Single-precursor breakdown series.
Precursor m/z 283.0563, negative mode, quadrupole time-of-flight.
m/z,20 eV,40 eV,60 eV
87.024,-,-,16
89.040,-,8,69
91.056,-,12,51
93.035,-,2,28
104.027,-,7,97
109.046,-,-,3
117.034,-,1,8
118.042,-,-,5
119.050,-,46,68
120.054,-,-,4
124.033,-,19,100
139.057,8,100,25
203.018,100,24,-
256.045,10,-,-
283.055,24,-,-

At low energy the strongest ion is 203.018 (C8H8FO3S-), but at high energy 124.033 (C7H5FO-) outgrows it.
Question: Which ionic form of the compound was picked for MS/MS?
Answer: [M-H]-
Question: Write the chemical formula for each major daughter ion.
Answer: 203.018 C8H8FO3S-; 139.057 C8H8FO-; 124.033 C7H5FO-; 119.050 C8H7O-; 104.027 C7H4O-; 91.056 C7H7-; 89.040 C7H5-; 87.024 C7H3-
Question: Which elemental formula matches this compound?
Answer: C12H13FN2O3S
Question: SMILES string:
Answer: COc1ccc(S(=O)(=O)NC2(C#N)CC2)c(C)c1F
